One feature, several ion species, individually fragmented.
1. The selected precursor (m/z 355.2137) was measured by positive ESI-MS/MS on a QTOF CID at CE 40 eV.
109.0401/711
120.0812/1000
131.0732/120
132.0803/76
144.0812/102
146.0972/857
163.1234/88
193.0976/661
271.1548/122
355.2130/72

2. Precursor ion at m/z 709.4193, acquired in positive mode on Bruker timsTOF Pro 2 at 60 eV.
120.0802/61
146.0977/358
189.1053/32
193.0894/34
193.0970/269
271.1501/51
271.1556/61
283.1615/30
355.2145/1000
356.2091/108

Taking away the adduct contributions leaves 354.2064 from 355.2137 as [M+H]+, 354.2060 from 709.4193 as [2M+H]+.
FORMULA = C20H26N4O2
FRAGMENTS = from the [M+H]+ precursor, 271.1548 C15H19N4O+, 193.0976 C10H13N2O2+, 146.0972 C10H12N+, 120.0812 C8H10N+, 109.0401 C5H5N2O+
SMILES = Cc1c(C(=O)N2CCCC(c3ccncc3)C2)cnn1C1CCOCC1
NAME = 4-{1-[5-methyl-1-(oxan-4-yl)-1H-pyrazole-4-carbonyl]piperidin-3-yl}pyridine
